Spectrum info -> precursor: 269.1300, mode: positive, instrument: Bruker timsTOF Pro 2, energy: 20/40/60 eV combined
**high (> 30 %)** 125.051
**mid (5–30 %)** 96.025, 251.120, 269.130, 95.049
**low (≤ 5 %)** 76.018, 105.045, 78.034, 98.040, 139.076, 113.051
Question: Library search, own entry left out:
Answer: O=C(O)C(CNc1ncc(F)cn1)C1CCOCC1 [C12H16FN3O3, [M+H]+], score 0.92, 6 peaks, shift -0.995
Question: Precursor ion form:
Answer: [M+H]+
Question: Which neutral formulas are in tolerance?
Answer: C14H21O3P (-0.4 ppm), C15H21ClO2 (-1.1 ppm), C13H17FN2O3 (+1.5 ppm), C11H19F3N2S (+2.3 ppm); 20 CHNOPSFCl formulas within 10 ppm
Question: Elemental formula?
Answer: C13H17FN2O3
Question: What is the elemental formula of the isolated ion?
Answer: C13H18FN2O3+
Question: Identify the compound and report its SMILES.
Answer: O=C(O)C(CNc1ncccc1F)C1CCOCC1
